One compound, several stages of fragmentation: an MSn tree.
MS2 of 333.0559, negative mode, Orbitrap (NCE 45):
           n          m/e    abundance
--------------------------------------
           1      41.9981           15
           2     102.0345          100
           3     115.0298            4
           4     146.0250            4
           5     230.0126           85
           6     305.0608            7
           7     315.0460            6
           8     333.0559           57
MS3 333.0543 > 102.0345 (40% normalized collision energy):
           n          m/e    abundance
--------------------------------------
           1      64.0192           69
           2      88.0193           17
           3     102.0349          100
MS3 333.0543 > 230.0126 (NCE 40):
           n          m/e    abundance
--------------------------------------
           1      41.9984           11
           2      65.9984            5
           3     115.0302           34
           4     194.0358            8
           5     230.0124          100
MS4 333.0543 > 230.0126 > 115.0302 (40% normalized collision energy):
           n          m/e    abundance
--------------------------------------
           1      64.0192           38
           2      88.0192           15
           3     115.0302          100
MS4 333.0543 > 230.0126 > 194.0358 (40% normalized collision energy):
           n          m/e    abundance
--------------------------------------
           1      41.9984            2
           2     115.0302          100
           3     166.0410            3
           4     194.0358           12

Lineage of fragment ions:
C18H10ClN4O- -(C11H6ClN3O)-> C7H4N-
C18H10ClN4O- -(C7H5N)-> C11H5ClN3O- -(C4H2ClNO)-> C7H3N2-
C18H10ClN4O- -(C7H5N)-> C11H5ClN3O- -(ClH)-> C11H4N3O-
{"adduct": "[M-H]-", "formula": "C18H11ClN4O", "smiles": "N#Cc1ccc(C(=O)Nc2cnc(-c3cccc(Cl)c3)nc2)cc1", "name": "N-[2-(3-chlorophenyl)pyrimidin-5-yl]-4-cyanobenzamide"}
